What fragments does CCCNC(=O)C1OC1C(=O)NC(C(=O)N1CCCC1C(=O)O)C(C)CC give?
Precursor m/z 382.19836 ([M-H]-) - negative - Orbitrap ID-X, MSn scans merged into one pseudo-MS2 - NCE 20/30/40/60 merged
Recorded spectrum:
high [30-100%]: 114.05587 [C5H8NO2-]	382.19701 [C18H28N3O6-]
mid [5-30%]: 81.02184 [C4H3NO-]	138.09232 [C8H12NO-]	182.08195 [C9H12NO3-]	209.12910 [C11H17N2O2-]
low [0-5%]: 128.07146 [C6H10NO2-]	152.05907 [C7H8N2O2-]
